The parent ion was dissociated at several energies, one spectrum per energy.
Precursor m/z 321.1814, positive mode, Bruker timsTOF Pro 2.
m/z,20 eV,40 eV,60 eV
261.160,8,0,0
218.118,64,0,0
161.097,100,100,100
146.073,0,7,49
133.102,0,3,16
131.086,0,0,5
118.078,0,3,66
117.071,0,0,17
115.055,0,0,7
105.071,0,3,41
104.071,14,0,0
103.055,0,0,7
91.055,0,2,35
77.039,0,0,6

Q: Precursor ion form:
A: [M+H]+
Q: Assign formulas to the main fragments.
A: 218.118 C13H16NO2+, 161.097 C11H13O+, 146.073 C10H10O+, 133.102 C10H13+, 118.078 C9H10+, 117.071 C9H9+, 104.071 C4H10NO2+
Q: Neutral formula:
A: C17H24N2O4
Q: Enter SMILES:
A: CC(=O)OCCNC(=O)CNC(=O)c1ccc(C(C)(C)C)cc1
